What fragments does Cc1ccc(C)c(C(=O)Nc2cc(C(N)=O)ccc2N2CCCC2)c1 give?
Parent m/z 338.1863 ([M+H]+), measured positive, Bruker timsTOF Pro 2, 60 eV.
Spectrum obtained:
77.0389 [26] "C6H5+"
79.0547 [30]
103.0545 [20] "C8H7+"
105.0703 [100] "C8H9+"
133.0655 [18] "C9H9O+"
CCS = 187.5
